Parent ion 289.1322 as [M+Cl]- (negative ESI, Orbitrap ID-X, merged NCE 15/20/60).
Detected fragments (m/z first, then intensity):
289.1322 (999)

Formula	C13H22N2O3
Rdbe	4
